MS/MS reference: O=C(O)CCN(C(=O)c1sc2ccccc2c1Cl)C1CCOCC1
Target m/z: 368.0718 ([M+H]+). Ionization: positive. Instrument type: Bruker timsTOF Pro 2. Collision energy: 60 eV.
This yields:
123.0001	25
132.0035	16	C8H4S+
166.9727	100	C8H4ClS+
194.9676	92	C9H4ClOS+
Ion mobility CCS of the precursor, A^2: 178.9
